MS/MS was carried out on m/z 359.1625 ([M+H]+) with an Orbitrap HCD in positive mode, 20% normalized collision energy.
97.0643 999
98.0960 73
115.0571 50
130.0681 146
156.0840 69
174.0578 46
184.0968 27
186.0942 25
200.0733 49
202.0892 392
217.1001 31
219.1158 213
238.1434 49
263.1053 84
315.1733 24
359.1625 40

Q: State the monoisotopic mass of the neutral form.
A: 358.1562
Q: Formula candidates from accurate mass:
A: C17H27O6P (+1.9 ppm), C19H23ClN4O (-2.3 ppm), C16H26N2O5S (-2.8 ppm), C24H22O3 (-4.7 ppm); 39 CHNOPSFCl formulas within 5 ppm
Q: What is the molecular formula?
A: C16H26N2O5S
Q: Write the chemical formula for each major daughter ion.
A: 263.1053 C10H19N2O4S+, 219.1158 C9H19N2O2S+, 202.0892 C9H16NO2S+, 156.0840 C8H14NS+, 130.0681 C6H12NS+, 115.0571 C6H11S+, 98.0960 C6H12N+, 97.0643 C6H9O+
Q: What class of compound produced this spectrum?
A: Carboxylic acids and derivatives / Amino acids, peptides, and analogues
Q: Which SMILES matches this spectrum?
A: C(=O)(O)C(N)CSCCCCC=C(NC(=O)C1CC1(C)C)C(=O)O
Q: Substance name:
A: Cilastatin
